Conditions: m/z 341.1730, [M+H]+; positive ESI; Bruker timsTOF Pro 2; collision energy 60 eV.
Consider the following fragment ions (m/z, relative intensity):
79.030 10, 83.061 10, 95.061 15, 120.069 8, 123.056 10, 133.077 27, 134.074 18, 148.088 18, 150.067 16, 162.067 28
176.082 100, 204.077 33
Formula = C17H20N6O2
Smiles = Cn1ccnc1C1C(NC(=O)c2ccncn2)CCC(=O)N1C1CC1
Name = N-[(2R,3R)-1-cyclopropyl-2-(1-methyl-1H-imidazol-2-yl)-6-oxopiperidin-3-yl]pyrimidine-4-carboxamide
